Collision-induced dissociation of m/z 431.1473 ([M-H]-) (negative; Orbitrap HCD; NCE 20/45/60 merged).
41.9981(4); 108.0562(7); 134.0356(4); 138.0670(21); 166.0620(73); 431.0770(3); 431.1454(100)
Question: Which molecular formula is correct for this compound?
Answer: C22H20N6O4
Question: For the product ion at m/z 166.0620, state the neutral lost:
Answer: C15H11N3O2
Question: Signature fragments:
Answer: 41.9981 = cyanate
Question: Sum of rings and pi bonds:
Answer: 16
Question: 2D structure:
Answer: Cc1cnc(NC(=O)c2cc(Oc3cnc(C(=O)N(C)C)nc3)c3cc(C)oc3c2)cn1
